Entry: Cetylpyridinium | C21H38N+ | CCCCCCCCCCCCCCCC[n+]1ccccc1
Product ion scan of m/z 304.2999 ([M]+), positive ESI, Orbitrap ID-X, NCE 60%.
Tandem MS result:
<mzs>41.038 43.054 57.070 71.085 80.049</mzs>
<intensities>9 9 17 2 100</intensities>
<ion>"C3H5+" "C3H7+" "C4H9+" "C5H11+" "C5H6N+"</ion>
